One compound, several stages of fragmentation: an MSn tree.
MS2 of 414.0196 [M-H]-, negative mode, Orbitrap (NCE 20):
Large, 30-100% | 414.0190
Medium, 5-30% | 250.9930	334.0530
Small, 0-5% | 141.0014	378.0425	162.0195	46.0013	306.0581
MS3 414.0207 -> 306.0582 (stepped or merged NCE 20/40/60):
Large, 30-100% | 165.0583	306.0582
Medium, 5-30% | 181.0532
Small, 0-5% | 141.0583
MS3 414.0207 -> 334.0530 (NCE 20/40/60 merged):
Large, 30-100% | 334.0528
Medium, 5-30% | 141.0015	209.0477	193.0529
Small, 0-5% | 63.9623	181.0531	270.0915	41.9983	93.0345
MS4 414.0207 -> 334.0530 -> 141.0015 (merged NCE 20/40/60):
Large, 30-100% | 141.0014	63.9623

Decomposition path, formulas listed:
C20H13ClNO5S- -(C2HClO3)-> C18H12NO2S-
C20H13ClNO5S- -(CHClO2)-> C19H12NO3S- -(C13H7NO)-> C6H5O2S-
FORMULA: C20H14ClNO5S
CLASS: Benzenoids > Benzene and substituted derivatives > Anilides
SMILES: O=C(Nc1ccccc1C(=O)O)c1cc(S(=O)(=O)c2ccccc2)ccc1Cl
